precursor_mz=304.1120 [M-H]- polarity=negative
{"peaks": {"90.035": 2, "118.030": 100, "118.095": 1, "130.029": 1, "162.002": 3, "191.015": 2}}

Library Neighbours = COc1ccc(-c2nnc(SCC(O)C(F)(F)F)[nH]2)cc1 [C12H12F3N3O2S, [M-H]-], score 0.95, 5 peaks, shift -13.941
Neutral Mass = 305.1198
Candidate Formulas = C15H19N3O2S (-1.7 ppm), C8H19N9S2 (-4.0 ppm), C15H16FN3O3 (+5.6 ppm); 41 CHNOPSFCl formulas within 10 ppm
Formula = C15H19N3O2S
Precursor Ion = C15H18N3O2S-
Smiles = COc1ccc(-c2nc(SCC3CCCCO3)n[nH]2)cc1
Instrument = Bruker timsTOF Pro 2
Collision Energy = 60 eV
Ccs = 179.4
